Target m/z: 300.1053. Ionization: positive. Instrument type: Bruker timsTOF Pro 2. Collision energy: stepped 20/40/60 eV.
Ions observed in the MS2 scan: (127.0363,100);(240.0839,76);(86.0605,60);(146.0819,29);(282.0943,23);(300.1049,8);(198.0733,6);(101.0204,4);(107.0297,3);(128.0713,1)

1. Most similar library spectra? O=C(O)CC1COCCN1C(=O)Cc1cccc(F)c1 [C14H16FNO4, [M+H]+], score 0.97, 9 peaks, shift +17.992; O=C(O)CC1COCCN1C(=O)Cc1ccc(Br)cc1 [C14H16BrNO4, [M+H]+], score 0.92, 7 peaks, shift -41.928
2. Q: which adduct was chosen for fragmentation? [M+H]+
3. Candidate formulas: C14H15F2NO4 (+3.7 ppm), C8H18ClN5O5 (-5.4 ppm), C9H16ClF2N5O2 (+6.6 ppm), C11H22ClNO4S (+7.4 ppm), C13H17NO7 (-8.3 ppm); 38 CHNOPSFCl formulas within 10 ppm
4. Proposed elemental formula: C14H15F2NO4
5. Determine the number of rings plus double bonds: 7
6. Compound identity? 2-{4-[2-(2,6-difluorophenyl)acetyl]morpholin-3-yl}acetic acid
7. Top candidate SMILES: O=C(O)CC1COCCN1C(=O)Cc1c(F)cccc1F
